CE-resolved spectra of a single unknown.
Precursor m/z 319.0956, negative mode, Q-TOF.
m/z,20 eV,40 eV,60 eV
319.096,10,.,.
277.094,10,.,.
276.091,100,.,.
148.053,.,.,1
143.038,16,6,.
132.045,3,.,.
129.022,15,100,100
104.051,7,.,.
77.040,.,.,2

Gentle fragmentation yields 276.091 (C14H15ClN3O-) as the main ion, while stronger fragmentation makes 129.022 (C5H6ClN2-) the main ion.
- How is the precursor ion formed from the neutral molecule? [M-H]-
- Which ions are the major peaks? 276.091 C14H15ClN3O-; 143.038 C6H8ClN2-; 129.022 C5H6ClN2-
- what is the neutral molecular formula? C15H17ClN4O2
- 2D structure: Cc1nn(CC(=O)NC(C(N)=O)c2ccccc2)c(C)c1Cl
